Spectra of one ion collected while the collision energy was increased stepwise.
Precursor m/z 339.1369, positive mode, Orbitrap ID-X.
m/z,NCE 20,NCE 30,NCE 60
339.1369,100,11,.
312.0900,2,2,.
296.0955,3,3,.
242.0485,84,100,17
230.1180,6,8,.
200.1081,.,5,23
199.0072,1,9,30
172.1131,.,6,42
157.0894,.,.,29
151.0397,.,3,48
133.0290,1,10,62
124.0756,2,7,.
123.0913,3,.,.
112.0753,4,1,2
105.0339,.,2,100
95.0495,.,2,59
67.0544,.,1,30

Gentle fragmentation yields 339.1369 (C16H23N2O4S+) as the main ion, while stronger fragmentation makes 105.0339 (C7H5O+) the main ion.
Question: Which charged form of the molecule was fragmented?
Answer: [M+H]+
Question: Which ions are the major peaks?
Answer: 242.0485 C10H12NO4S+, 200.1081 C13H14NO+, 199.0072 C8H7O4S+, 172.1131 C12H14N+, 157.0894 C11H11N+, 133.0290 C8H5O2+, 105.0339 C7H5O+, 95.0495 C6H7O+
Question: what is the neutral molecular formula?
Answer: C16H22N2O4S
Question: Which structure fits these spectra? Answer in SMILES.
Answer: C=C1CCN(C(=O)c2ccc(OC)c(S(=O)(=O)N(C)C)c2)CC1
